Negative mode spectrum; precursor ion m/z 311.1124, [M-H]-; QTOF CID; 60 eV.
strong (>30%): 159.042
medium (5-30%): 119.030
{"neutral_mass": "312.1198", "candidate_formulas": "C14H15F3N4O (-0.4 ppm), C10H17N8O2P (-4.9 ppm), C16H16N4O3 (-8.2 ppm); 42 CHNOPSFCl formulas within 10 ppm", "formula": "C14H15F3N4O", "precursor_ion": "C14H14F3N4O-", "smiles": "Cc1nnc(CNC(=O)Cc2cccc(C(F)(F)F)c2)n1C"}
